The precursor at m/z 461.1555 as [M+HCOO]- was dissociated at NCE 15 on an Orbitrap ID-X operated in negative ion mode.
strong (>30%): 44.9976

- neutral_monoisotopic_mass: 416.1572
- Which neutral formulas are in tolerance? C15H25N6O6P (-0.1 ppm), C20H19F3N6O (+0.1 ppm), C15H33N2O5PS2 (+1.1 ppm), C16H21N10O2P (-3.3 ppm); 84 CHNOPSFCl formulas within 5 ppm
- What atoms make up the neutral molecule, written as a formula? C20H19F3N6O
- Elemental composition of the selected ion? C21H20F3N6O3-
- Which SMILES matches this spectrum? c1(-c2ccccc2)ncnc(N2CCN(C(=O)c3cn(C)nc3C(F)F)CC2)c1F
